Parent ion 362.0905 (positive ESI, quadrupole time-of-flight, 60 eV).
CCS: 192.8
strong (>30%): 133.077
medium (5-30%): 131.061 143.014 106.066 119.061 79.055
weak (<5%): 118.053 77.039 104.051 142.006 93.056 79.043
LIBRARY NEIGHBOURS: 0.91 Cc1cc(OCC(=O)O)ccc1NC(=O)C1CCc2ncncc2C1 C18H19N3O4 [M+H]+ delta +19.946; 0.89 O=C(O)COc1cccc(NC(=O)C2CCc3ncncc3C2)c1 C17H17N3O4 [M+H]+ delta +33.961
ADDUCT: [M+H]+
FORMULA: C17H16ClN3O4
PRECURSOR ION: C17H17ClN3O4+
FRAGMENTS: 119.061 C7H7N2+, 118.053 C7H6N2+, 106.066 C7H8N+, 104.051 C7H6N+, 77.039 C6H5+
RDBE: 11
SMILES: O=C(O)COc1ccc(NC(=O)C2CCc3ncncc3C2)cc1Cl
NAME: 2-[2-chloro-4-(5,6,7,8-tetrahydroquinazoline-6-amido)phenoxy]acetic acid
